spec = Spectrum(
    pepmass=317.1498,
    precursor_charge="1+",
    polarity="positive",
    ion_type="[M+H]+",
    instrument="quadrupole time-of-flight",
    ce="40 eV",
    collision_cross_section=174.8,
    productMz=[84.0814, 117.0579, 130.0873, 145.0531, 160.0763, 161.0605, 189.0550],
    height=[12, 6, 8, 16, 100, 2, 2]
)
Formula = C17H20N2O4
Smiles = COc1ccc2[nH]cc(CC(=O)N3CCCCC3C(=O)O)c2c1
